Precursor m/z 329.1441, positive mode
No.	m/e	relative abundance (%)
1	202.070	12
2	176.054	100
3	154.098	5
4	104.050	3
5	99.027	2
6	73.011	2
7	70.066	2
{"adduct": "[M+H]+", "neutral_mass": "328.1358", "formula": "C17H20N4OS", "precursor_ion": "C17H21N4OS+", "fragments": "202.070 C12H12NS+; 176.054 C10H10NS+; 154.098 C7H12N3O+", "rdbe": "10", "groups": "tertiary amine; benzene ring; thiazole", "smiles": "Cc1noc(CN(C)C(C)c2sc(-c3ccccc3)nc2C)n1", "name": "methyl[(3-methyl-1,2,4-oxadiazol-5-yl)methyl][1-(4-methyl-2-phenyl-1,3-thiazol-5-yl)ethyl]amine", "instrument": "Bruker timsTOF Pro 2", "collision_energy": "40 eV", "ccs": "175.3"}
